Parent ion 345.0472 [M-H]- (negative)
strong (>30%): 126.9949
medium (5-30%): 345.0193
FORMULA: C17H15ClN2O2S
PRECURSOR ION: C17H14ClN2O2S-
FRAGMENTS: 126.9949 C6H4ClO-
SMILES: O=C(COc1ccccc1Cl)NC(=S)N1CCc2ccccc21
INSTRUMENT: Orbitrap ID-X
COLLISION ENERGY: NCE 20
